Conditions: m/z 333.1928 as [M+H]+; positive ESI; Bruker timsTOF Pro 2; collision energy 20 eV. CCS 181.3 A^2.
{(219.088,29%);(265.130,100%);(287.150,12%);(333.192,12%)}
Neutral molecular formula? C17H24N4O3. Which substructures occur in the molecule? ester, tertiary amine, pyrazole, pyrimidine. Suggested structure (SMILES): [nH]1c(CN(C)C(C)C2CC2)cc(=O)n2nc(C)c(C(=O)OCC)c12.
